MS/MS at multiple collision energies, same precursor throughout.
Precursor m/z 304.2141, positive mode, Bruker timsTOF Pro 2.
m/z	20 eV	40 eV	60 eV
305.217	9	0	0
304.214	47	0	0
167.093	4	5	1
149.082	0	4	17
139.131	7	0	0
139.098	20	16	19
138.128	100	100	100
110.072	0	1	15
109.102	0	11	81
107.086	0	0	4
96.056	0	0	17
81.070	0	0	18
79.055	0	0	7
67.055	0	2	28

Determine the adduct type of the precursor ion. [M+H]+. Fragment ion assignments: 149.082 C7H9N4+; 139.098 C6H11N4+; 138.128 C9H16N+; 110.072 C5H8N3+; 109.102 C8H13+; 96.056 C4H6N3+; 81.070 C6H9+; 67.055 C5H7+. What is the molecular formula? C16H25N5O. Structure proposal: O=C(Nc1cc2n(n1)CCNC2)C1NCCC2CCCCC21.
